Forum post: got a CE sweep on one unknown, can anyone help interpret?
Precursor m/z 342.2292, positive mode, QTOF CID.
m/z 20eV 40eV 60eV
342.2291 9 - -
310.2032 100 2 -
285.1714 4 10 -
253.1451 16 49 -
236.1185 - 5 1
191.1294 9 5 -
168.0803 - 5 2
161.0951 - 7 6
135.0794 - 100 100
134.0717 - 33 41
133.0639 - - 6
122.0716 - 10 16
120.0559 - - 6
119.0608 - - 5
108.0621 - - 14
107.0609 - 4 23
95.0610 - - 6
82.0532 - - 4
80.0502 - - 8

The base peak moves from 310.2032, C18H24N5+, at the lowest energy to 135.0794, C9H11O+, at the highest.
1. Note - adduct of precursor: [M+H]+
2. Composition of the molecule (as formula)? C19H27N5O
3. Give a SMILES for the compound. COC(C)c1cccc(NCc2cnc(N3CCN(C)CC3)nc2)c1
4. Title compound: 3-(1-methoxyethyl)-N-{[2-(4-methylpiperazin-1-yl)pyrimidin-5-yl]methyl}aniline
